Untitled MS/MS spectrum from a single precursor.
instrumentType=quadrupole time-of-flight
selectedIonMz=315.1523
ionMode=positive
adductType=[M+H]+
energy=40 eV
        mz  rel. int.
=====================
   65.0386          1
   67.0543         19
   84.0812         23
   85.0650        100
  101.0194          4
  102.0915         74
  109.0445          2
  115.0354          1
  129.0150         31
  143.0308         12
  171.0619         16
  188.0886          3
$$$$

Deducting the [M+H]+ adduct from the precursor gives 315.1523 - 1.0073 = 314.1450 Da.
Against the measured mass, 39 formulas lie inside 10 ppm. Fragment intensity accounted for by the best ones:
C10H18N8O4 -0.2 ppm, 99%
C15H20F2N2O3 +2.6 ppm, 100%
C18H19FN2O2 +6.3 ppm, 98%
C11H27N2O4PS +6.7 ppm, 98%
C14H22N2O6 -8.8 ppm, 97%
m/z 109.0445: C7H6F+ (C15H20F2N2O3); unassigned (C10H18N8O4).
The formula C15H20F2N2O3 best accounts for the observed fragments, at +2.6 ppm and RDBE 6.
Top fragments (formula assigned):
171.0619 C9H9F2O+, loss of C6H12N2O2
143.0308 C7H5F2O+, loss of C8H16N2O2
129.0150 C6H3F2O+, loss of C9H18N2O2
102.0915 C5H12NO+, loss of C10H9F2NO2
85.0650 C5H9O+, loss of C10H12F2N2O2
84.0812 C5H10N+, loss of C10H11F2NO3
67.0543 C5H7+, loss of C10H14F2N2O3
Putative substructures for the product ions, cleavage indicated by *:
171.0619 *C(C)COc1ccc(F)cc1F
143.0308 *COc1ccc(F)cc1F
129.0150 *Oc1ccc(F)cc1F
102.0915 *NCC1CCCO1
This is 1-[1-(2,4-difluorophenoxy)propan-2-yl]-3-[(oxolan-2-yl)methyl]urea (C15H20F2N2O3): CC(COc1ccc(F)cc1F)NC(=O)NCC1CCCO1
